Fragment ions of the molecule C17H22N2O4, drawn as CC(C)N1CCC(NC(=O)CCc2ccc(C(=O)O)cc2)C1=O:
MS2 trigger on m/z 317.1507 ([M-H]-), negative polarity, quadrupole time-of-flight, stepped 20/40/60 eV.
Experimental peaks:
dominant: 317.150 [C17H21N2O4-] / 231.114 [C13H15N2O2-] / 99.056 [C4H7N2O-] | intermediate: 273.159 [C16H21N2O2-] | minor: 131.049 [C9H7O-]
CCS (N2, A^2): 183.7
